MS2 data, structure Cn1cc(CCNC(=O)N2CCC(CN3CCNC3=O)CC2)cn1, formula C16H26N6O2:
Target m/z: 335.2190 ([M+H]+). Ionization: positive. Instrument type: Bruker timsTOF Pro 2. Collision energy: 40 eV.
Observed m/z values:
strong (>30%): 99.0558 [C4H7N2O+] 210.1244 [C10H16N3O2+]
medium (5-30%): 87.0560 [C3H7N2O+] 98.0970 [C6H12N+] 167.1186 [C9H15N2O+] 184.1453 [C9H18N3O+]
weak (<5%): 109.0768 [C6H9N2+] 124.0766 [C7H10NO+]
Collision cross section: 170.1
